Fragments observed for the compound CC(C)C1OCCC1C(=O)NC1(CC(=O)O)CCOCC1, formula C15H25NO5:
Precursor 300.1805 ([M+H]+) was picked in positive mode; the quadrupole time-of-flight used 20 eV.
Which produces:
#MZ,Abundance
300.181,100
160.097,86
158.118,56
282.170,38
141.092,36
125.060,21
113.097,18
140.107,15
113.060,15
69.034,14
100.076,13
143.071,13
142.088,11
95.086,11
240.160,6
210.113,3
Ion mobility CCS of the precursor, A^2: 169.3
